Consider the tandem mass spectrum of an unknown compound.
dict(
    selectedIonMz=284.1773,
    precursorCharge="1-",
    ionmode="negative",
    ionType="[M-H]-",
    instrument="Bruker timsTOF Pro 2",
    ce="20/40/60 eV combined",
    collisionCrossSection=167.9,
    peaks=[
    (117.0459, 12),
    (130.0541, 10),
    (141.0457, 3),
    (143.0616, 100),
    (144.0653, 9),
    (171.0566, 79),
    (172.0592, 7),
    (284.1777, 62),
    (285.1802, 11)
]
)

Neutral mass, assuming [M-H]-: 284.1773 + 1.0073 = 285.1846 Da.
Candidates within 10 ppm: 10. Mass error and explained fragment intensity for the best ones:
C9H25ClFN7 +0.6 ppm, 34%
C17H23N3O +1.6 ppm, 89%
C7H21F2N9O +3.0 ppm, 34%
C12H23F4N3 +6.2 ppm, 0%
C10H20FN9 +7.0 ppm, 10%
Most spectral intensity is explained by C17H23N3O; it sits at +1.6 ppm with RDBE 8.
Fragment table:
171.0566 C10H7N2O-, loss of C7H15N
143.0616 C9H7N2-, loss of C8H15NO
130.0541 C8H6N2-, loss of C9H16NO
117.0459 C7H5N2-, loss of C10H17NO
What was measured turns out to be CCC1CCCCN1C(=O)CCc1nc2ccccc2[nH]1, i.e. C17H23N3O.
